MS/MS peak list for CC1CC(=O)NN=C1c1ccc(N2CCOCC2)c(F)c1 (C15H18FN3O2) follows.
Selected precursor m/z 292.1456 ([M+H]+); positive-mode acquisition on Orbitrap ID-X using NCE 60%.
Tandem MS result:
strong (>30%): 232.088 248.120 207.093 111.055 162.071 163.067 123.048 56.049
